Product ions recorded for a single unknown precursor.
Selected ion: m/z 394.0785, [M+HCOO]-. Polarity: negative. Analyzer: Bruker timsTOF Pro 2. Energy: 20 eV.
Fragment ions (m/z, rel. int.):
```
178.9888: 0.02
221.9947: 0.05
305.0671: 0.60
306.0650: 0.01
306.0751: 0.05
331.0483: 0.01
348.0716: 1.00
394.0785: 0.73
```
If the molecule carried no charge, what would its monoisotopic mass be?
349.0805
Interpreted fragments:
348.0716 C14H14ClF3N3O2-, 305.0671 C13H13ClF3N2O-, 221.9947 C8H4ClF3NO-
Which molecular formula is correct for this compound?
C14H15ClF3N3O2
Calculate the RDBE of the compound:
7
Output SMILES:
NC(=O)NC1CCN(C(=O)c2cc(Cl)cc(C(F)(F)F)c2)CC1
